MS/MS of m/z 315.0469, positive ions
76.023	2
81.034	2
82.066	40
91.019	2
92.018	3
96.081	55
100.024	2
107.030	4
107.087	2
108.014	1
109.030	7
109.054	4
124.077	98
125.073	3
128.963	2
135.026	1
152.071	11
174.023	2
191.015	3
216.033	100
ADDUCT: [M+H]+
CANDIDATE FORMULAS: C12H14N2O4S2 (+0.4 ppm), C10H5F3N6O3 (+6.7 ppm), C16H10O7 (-9.6 ppm); 88 CHNOPSFCl formulas within 10 ppm
FORMULA: C12H14N2O4S2
PRECURSOR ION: C12H15N2O4S2+
FRAGMENTS: 216.033 C8H10NO4S+; 109.030 C6H5O2+; 82.066 C5H8N+
SMILES: Cc1oc(S(=O)(=O)N(C)C)cc1C(=O)Nc1ccsc1
INSTRUMENT: Bruker timsTOF Pro 2
COLLISION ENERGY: 40 eV
CCS: 175.5
